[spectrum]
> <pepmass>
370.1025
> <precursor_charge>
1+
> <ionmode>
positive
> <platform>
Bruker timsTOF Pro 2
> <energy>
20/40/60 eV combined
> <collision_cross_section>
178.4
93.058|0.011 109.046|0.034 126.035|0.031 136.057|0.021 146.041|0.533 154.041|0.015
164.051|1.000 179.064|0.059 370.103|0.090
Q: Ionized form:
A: [M+H]+
Q: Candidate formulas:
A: C19H16FN3O2S (+1.3 ppm), C20H17FNO3P (+6.0 ppm), C9H11F4N9O3 (+8.5 ppm), C12H17F2N3O8 (-8.5 ppm), C8H22ClF2N7OS2 (-8.6 ppm); 128 CHNOPSFCl formulas within 10 ppm
Q: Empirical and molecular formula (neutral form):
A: C19H16FN3O2S
Q: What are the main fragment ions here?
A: 164.051 C9H7FNO+, 146.041 C9H5FN+, 109.046 C7H6F+
Q: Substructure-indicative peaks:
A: 109.046 = fluorobenzyl
Q: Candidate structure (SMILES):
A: N(C(=O)C1CC(=O)Nc2cc(F)ccc21)c1ccccc1SCCC#N
